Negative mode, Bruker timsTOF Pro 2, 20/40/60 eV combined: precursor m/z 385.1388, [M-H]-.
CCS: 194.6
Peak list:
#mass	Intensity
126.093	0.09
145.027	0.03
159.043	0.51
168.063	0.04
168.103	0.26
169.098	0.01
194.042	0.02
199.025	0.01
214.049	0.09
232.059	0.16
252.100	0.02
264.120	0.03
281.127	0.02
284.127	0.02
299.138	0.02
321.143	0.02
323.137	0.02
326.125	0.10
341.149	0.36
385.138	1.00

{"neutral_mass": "386.1453", "neutral_losses": "CO2 (carbon dioxide) to 341.149", "formula": "C18H21F3N2O4", "smiles": "CC(=O)N1CCC(C(=O)N(CC(=O)O)Cc2ccc(C(F)(F)F)cc2)CC1", "name": "2-[1-(1-acetylpiperidin-4-yl)-N-{[4-(trifluoromethyl)phenyl]methyl}formamido]acetic acid"}
